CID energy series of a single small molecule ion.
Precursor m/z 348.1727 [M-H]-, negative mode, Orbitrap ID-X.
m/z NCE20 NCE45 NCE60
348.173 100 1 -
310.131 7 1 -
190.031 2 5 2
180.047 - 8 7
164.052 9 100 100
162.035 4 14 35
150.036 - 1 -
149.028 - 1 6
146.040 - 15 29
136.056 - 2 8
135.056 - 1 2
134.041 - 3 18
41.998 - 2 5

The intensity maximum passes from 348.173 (C18H23FN3O3-) at low energy to 164.052 (C9H7FNO-) at high energy.
What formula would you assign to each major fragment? 164.052 C9H7FNO-, 146.040 C9H5FN-, 134.041 C8H5FN-
Empirical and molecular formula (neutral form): C18H24FN3O3
Which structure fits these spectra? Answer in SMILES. CC1(C)CN(CCNC(=O)C2CC(=O)Nc3cc(F)ccc32)CCO1
